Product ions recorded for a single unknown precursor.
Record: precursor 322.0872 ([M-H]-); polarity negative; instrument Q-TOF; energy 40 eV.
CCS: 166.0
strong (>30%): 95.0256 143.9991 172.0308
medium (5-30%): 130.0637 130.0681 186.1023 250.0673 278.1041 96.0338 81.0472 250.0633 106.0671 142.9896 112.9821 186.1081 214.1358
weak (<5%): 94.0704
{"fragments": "250.0673 C11H12N3O2S-, 172.0308 C6H8N2O2S-, 143.9991 C4H4N2O2S-", "formula": "C14H17N3O4S", "smiles": "CCn1cc(S(=O)(=O)Nc2cccc(CC(=O)O)c2)nc1C"}
